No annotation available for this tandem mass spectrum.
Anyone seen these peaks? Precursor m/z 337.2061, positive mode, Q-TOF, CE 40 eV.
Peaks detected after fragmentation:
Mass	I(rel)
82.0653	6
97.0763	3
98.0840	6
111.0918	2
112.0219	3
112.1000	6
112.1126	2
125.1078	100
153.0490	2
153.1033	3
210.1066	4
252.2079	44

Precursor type [M+H]+; M(neutral) = 337.2061 - 1.0073 = 336.1988 Da.
Accurate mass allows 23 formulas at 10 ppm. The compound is C17H28N4OS (+1.3 ppm, 6 rings plus double bonds).
Identify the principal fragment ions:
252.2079 C14H26N3O+, loss of C3H3NS
210.1066 C10H16N3S+, loss of C7H13NO
125.1078 C7H13N2+, loss of C10H16N2OS
112.1000 C6H12N2+, loss of C11H17N2OS
112.0219 C5H6NS+, loss of C12H23N3O
98.0840 C5H10N2+, loss of C12H19N2OS
82.0653 C5H8N+, loss of C12H21N3OS
These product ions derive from CC(c1nccs1)N1CCN(CC(=O)N2CCCCC2C)CC1, molecular formula C17H28N4OS.
